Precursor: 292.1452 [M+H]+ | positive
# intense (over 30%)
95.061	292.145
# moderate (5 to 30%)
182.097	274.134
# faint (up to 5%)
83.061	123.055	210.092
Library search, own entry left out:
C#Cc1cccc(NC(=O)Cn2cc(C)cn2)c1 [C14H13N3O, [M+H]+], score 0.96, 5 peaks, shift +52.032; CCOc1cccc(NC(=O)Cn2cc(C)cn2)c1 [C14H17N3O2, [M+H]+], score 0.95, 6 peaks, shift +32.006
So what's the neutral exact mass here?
291.1372
Which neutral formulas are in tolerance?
C15H18FN3O2 (-1.3 ppm), C18H17N3O (+2.6 ppm), C10H21F4N3S (-4.5 ppm), C12H19F2N3O3 (-5.2 ppm), C13H23FNO3P (-7.0 ppm); 20 CHNOPSFCl formulas within 10 ppm
Chemical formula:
C18H17N3O
For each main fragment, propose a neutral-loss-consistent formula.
274.134 C18H16N3+; 210.092 C14H12NO+; 182.097 C13H12N+; 95.061 C5H7N2+
Top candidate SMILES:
Cc1cnn(CC(=O)Nc2ccc(-c3ccccc3)cc2)c1
Instrument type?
Bruker timsTOF Pro 2
CE:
20 eV
Collision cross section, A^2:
176.8
